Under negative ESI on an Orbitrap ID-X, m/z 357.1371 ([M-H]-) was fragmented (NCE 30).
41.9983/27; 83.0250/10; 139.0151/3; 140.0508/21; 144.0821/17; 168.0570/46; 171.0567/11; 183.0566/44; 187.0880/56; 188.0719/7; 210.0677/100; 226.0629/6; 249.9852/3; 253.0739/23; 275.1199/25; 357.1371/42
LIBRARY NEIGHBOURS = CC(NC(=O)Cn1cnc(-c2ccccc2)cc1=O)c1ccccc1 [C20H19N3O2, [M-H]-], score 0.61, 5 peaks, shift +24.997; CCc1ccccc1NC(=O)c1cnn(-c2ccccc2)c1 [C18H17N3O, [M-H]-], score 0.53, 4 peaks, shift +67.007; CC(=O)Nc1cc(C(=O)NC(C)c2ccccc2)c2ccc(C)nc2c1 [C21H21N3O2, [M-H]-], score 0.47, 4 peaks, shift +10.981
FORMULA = C21H18N4O2
FRAGMENTS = 210.0677 C12H8N3O-, 168.0570 C10H6N3-, 41.9983 CNO-
DIAGNOSTIC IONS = 41.9983 = cyanate
GROUPS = amide, benzene ring, pyridine
SMILES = O=C(Cc1nnc(-c2ccc3ncccc3c2)o1)NCCc1ccccc1
